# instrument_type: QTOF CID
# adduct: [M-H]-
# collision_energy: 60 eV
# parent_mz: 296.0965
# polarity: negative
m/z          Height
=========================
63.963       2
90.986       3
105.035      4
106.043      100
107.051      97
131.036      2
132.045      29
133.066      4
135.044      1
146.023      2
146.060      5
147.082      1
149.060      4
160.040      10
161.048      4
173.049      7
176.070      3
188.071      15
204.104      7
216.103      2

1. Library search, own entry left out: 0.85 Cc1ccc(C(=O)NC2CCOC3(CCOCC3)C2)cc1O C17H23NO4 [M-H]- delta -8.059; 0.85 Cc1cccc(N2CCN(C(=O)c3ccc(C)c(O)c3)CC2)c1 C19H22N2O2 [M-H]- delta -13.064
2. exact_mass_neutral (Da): 297.1035
3. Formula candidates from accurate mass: C12H13F2N5O2 (+0.2 ppm), C14H19NO4S (+1.0 ppm), C10H19NO9 (-7.4 ppm); 32 CHNOPSFCl formulas within 10 ppm
4. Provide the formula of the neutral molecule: C14H19NO4S
5. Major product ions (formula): 204.104 C12H14NO2-, 188.071 C11H10NO2-, 173.049 C10H7NO2-, 160.040 C9H6NO2-, 146.060 C9H8NO-, 132.045 C8H6NO-, 107.051 C7H7O-, 106.043 C7H6O-
6. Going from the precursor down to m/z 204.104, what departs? C2H4O2S
7. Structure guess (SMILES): c1cc(C)c(O)cc1C(=O)N1CCS(=O)(=O)C(C)(C)C1
